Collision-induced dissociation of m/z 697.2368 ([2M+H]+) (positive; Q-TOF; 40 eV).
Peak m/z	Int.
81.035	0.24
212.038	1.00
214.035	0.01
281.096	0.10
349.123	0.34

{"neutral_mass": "348.1144", "formula": "C17H20N2O4S", "smiles": "C1CC1N(Cc1ccco1)C(=O)c1cc(S(N)(=O)=O)c(C)cc1C"}
